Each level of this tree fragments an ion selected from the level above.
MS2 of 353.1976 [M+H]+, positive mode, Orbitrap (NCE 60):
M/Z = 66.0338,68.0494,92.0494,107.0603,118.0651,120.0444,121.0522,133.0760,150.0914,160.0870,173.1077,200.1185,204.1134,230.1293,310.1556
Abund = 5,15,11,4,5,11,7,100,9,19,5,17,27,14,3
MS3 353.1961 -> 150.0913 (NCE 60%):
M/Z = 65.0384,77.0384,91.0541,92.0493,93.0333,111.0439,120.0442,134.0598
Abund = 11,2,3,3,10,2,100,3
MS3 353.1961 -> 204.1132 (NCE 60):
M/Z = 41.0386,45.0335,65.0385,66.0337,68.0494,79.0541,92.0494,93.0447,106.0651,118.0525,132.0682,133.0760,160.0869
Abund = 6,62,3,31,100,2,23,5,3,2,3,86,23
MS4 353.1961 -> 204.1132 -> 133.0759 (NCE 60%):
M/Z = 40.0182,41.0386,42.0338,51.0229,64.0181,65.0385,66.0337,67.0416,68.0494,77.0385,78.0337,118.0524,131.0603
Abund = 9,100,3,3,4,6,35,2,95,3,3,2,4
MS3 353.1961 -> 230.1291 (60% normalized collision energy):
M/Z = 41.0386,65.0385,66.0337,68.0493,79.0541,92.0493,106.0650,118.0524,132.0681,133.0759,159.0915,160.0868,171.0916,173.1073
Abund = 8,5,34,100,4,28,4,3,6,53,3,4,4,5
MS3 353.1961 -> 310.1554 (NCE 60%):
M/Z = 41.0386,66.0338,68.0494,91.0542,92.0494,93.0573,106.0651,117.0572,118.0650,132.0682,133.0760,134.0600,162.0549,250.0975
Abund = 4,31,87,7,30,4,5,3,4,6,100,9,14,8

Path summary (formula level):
C20H25N4O2+ -(C11H13N3O)-> C9H12NO+
C20H25N4O2+ -(C9H11NO)-> C11H14N3O+ -(C3H5NO)-> C8H9N2+
C20H25N4O2+ -(C7H9NO)-> C13H16N3O+
C20H25N4O2+ -(C2H5N)-> C18H20N3O2+
So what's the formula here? C20H24N4O2. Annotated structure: COc1ccccc1N1CCN(C(=O)c2cc(C)nc(C3CC3)n2)CC1.
